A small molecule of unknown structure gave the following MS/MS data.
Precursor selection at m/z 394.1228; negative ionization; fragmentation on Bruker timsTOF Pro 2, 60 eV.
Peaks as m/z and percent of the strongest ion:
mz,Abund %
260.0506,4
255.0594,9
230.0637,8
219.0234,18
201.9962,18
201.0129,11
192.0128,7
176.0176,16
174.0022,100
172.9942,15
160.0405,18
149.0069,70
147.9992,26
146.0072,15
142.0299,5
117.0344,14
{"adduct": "[M-H]-", "formula": "C21H21N3O3S", "smiles": "CCC(C)(NC(=O)c1ccccc1)c1nc(-c2ccc(O)c(C(N)=O)c2)cs1", "name": "2-hydroxy-5-{2-[2-(phenylformamido)butan-2-yl]-1,3-thiazol-4-yl}benzamide"}
